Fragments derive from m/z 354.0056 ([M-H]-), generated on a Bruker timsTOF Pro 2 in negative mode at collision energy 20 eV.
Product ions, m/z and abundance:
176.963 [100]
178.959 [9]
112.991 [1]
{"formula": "C14H11Cl2N3O4", "smiles": "O=C(Cn1ncc(Cl)c(Cl)c1=O)Nc1ccc2c(c1)OCCO2", "name": "2-(4,5-dichloro-6-oxo-1,6-dihydropyridazin-1-yl)-N-(2,3-dihydro-1,4-benzodioxin-6-yl)acetamide"}
